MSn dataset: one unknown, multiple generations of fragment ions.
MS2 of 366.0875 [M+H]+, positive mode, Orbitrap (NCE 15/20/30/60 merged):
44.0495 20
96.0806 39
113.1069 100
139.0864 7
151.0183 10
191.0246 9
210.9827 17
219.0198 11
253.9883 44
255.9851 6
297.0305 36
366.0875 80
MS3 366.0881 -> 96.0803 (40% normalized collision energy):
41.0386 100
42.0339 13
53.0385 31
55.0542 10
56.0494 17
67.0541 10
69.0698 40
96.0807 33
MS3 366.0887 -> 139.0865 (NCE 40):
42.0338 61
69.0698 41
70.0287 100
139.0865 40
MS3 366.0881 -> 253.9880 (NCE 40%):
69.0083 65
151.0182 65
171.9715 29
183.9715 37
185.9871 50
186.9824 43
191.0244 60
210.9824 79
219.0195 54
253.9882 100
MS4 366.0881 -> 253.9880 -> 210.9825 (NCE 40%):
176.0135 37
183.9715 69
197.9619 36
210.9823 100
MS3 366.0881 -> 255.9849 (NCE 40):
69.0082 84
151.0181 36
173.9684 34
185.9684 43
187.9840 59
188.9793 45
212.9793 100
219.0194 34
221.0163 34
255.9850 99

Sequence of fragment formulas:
C16H18Cl2N5O+ -(C10H8Cl2N4O)-> C6H10N+
C16H18Cl2N5O+ -(C9H7Cl2N3)-> C7H11N2O+
C16H18Cl2N5O+ -(C6H12N2)-> C10H6Cl2N3O+ -(CHNO)-> C9H5Cl2N2+
1. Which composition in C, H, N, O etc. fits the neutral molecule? C16H17Cl2N5O
2. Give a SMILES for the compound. O=C(NCCN1CC=CC1)Nc1ccn(-c2ccc(Cl)cc2Cl)n1
